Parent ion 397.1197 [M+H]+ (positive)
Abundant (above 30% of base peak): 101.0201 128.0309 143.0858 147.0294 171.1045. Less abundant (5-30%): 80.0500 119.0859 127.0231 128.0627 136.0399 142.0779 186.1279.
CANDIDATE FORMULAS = C12H19F3N8S2 (-0.5 ppm), C10H22F2N4O8S (-0.5 ppm), C19H19F3N2O2S (+1.2 ppm), C17H22ClN4O3P (+1.6 ppm); 187 CHNOPSFCl formulas within 10 ppm
FORMULA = C19H19F3N2O2S
FRAGMENTS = 171.1045 C12H13N+; 143.0858 C11H11+; 128.0309 C6H4F2N+
SMILES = Cc1cc(C)cc(C2=CCN(S(=O)(=O)c3cccnc3C(F)(F)F)CC2)c1
NAME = 3-{[4-(3,5-dimethylphenyl)-1,2,3,6-tetrahydropyridin-1-yl]sulfonyl}-2-(trifluoromethyl)pyridine
INSTRUMENT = Bruker timsTOF Pro 2
COLLISION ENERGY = 60 eV
CCS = 188.5
